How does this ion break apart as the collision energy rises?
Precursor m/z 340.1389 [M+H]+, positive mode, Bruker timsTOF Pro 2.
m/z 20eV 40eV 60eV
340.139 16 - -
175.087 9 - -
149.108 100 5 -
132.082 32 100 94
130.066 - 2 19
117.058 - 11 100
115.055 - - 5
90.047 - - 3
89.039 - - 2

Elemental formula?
C15H16F3N5O
Suggested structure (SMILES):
Cn1cc(NC(=O)NC2CCCc3cccnc32)c(C(F)(F)F)n1
